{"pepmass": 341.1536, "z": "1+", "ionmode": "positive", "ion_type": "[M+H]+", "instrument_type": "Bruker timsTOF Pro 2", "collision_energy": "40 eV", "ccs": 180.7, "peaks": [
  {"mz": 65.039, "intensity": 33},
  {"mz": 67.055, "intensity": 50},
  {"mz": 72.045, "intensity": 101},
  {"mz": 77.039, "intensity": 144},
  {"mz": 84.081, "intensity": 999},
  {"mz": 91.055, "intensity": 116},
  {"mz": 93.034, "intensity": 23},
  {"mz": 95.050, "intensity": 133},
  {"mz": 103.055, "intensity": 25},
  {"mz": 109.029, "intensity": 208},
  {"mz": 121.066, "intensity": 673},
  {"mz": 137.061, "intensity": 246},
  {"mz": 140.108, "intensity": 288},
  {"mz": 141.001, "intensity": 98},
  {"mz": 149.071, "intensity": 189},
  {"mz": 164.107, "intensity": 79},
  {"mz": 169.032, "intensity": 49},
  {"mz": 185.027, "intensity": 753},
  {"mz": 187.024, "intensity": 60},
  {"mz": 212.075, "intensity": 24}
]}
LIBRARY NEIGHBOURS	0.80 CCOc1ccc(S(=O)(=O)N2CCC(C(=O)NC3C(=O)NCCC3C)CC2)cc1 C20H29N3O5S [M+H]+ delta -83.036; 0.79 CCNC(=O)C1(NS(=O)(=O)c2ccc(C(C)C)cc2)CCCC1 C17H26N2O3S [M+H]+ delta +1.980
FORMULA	C16H24N2O4S
DIAGNOSTIC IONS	77.039 = phenyl
GROUPS	amide; sulfonamide; benzene ring
SMILES	CCNC(=O)C1(NS(=O)(=O)c2ccc(OCC)cc2)CCCC1
